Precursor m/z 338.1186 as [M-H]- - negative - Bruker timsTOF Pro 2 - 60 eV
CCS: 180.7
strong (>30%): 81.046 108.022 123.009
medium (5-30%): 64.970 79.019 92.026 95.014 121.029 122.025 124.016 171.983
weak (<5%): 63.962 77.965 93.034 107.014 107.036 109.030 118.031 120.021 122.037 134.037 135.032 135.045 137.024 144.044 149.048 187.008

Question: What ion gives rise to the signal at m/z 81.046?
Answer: C4H5N2-
Question: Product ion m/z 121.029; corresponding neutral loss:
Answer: C8H15N3O2S
Question: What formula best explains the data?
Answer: C15H21N3O4S
Question: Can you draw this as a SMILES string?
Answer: O=S(=O)(NCCCn1ccnc1C)c1cc(OC)ccc1OC
Question: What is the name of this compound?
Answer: 2,5-dimethoxy-N-[3-(2-methyl-1H-imidazol-1-yl)propyl]benzene-1-sulfonamide
